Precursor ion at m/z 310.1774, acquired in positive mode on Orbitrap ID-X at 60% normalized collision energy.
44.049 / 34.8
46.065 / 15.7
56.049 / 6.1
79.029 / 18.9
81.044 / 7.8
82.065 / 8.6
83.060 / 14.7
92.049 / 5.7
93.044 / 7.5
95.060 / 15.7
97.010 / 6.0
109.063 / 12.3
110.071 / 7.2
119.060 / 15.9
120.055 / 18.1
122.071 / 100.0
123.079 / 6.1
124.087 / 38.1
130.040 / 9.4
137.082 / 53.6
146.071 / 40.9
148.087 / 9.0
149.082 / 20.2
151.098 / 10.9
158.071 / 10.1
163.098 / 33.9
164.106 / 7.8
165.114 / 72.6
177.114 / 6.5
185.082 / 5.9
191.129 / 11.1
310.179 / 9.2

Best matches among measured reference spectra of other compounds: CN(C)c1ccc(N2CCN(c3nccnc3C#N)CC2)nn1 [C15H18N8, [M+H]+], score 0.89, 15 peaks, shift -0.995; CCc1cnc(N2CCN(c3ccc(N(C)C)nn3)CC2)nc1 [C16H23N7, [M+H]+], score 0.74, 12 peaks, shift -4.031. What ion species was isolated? [M+H]+. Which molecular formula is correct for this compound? C16H19N7. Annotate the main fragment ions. 165.114 C8H13N4+; 137.082 C6H9N4+; 122.071 C6H8N3+. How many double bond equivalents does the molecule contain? 11. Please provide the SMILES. CN(C)c1ccc(N2CCN(c3cnccc3C#N)CC2)nn1.
